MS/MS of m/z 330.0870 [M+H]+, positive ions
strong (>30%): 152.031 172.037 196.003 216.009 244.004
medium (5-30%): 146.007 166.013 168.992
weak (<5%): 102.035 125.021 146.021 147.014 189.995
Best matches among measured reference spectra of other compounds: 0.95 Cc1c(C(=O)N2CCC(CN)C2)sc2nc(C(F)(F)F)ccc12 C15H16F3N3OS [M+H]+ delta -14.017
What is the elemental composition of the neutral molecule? C14H14F3N3OS
Composition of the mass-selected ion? C14H15F3N3OS+
Which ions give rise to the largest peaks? 244.004 C10H5F3NOS+; 216.009 C9H5F3NS+; 147.014 C8H5NS+
Which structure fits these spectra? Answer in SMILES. c1cc2c(C)c(C(=O)N3CCC(N)C3)sc2nc1C(F)(F)F
Instrument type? Bruker timsTOF Pro 2
Collision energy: 60 eV
CCS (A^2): 174.7
